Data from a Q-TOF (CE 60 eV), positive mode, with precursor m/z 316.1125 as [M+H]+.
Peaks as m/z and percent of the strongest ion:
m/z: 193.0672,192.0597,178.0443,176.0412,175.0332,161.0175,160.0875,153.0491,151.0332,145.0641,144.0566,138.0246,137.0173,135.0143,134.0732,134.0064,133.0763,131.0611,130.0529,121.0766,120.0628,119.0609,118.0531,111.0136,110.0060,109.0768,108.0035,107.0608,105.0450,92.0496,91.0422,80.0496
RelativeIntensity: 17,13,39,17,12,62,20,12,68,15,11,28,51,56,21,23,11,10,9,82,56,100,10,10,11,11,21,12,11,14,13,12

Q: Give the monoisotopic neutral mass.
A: 315.1041
Q: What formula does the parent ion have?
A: C16H18N3O2S+
Q: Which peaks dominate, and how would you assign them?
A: 192.0597 C9H10N3S+, 178.0443 C8H8N3S+, 176.0412 C9H8N2S+, 161.0175 C8H5N2S+, 80.0496 C5H6N+
Q: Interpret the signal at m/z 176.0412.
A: C9H8N2S+
Q: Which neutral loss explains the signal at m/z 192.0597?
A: C7H8O2
Q: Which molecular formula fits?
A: C16H17N3O2S
Q: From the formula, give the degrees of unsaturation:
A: 10
Q: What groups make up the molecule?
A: methoxy, benzene ring, pyrazole, thiazole
Q: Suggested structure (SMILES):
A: COc1ccc(OCc2nc(-c3cn(C)nc3C)cs2)cc1
Q: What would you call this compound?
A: 4-(1,3-dimethyl-1H-pyrazol-4-yl)-2-[(4-methoxyphenoxy)methyl]-1,3-thiazole
